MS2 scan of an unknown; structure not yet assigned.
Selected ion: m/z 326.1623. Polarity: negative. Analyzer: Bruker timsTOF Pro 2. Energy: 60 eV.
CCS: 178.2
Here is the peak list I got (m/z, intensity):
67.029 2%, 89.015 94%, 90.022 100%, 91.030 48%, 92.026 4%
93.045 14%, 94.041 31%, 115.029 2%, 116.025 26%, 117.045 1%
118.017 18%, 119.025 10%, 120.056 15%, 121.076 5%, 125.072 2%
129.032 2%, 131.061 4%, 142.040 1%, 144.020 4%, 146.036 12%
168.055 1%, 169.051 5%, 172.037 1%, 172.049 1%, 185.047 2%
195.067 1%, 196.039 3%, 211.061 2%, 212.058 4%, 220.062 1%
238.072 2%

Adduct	[M-H]-
Formula	C17H21N5O2
Smiles	COCCn1ccnc1C1N(C(=O)c2ccc(C#N)[nH]2)CC1(C)C
